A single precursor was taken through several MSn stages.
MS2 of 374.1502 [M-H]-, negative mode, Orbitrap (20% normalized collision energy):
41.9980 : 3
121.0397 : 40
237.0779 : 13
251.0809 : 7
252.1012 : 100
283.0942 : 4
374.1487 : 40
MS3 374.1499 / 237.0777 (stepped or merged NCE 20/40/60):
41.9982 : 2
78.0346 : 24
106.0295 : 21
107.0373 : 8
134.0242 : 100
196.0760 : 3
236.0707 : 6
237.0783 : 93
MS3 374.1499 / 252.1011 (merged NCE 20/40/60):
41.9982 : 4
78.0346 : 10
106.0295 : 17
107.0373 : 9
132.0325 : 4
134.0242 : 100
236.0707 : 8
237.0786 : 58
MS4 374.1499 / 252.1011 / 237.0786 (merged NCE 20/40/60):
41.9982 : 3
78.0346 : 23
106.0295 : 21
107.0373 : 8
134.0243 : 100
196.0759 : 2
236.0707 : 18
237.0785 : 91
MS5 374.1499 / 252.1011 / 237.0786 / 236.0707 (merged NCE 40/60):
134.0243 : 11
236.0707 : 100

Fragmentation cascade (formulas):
C22H20N3O3-, minus C7H9N2O gives C15H11NO2-
C22H20N3O3-, minus C6H6N2O gives C16H14NO2-, minus CH3 gives C15H11NO2-, minus H gives C15H10NO2-
- Formula: C22H21N3O3
- Structure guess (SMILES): COc1ccc(NC(=O)C(Cc2ccccc2)NC(=O)c2cccnc2)cc1
